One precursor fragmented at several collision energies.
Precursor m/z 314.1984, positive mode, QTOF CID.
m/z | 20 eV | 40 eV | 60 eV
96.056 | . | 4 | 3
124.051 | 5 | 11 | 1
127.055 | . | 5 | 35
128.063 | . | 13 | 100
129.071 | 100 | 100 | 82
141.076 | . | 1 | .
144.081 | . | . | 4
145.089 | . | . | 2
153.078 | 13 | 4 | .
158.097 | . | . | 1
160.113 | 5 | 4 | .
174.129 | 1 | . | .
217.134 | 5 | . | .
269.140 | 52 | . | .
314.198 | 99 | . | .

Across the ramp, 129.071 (C10H9+) is the base peak at the low end and 128.063 (C10H8+) at the high end.
ADDUCT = [M+H]+
FORMULA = C17H23N5O
SMILES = CCn1nncc1C(=O)NCC1(N(C)C)Cc2ccccc2C1
